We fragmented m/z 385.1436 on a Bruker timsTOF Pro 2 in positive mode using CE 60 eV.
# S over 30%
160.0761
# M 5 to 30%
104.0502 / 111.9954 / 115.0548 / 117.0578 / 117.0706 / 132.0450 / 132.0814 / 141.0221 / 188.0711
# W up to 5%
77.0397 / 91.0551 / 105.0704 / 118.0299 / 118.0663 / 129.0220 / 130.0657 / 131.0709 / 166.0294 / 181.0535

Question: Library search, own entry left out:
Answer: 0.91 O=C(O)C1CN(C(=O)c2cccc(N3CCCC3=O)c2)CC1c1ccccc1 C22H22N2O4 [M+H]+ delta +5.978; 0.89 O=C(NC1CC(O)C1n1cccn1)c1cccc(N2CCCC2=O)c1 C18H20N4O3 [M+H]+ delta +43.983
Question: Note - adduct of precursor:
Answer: [M+H]+
Question: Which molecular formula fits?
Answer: C20H21ClN4O2
Question: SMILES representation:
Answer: O=C(NC1CCN(c2ncccc2Cl)C1)c1cccc(N2CCCC2=O)c1
Question: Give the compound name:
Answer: N-[1-(3-chloropyridin-2-yl)pyrrolidin-3-yl]-3-(2-oxopyrrolidin-1-yl)benzamide
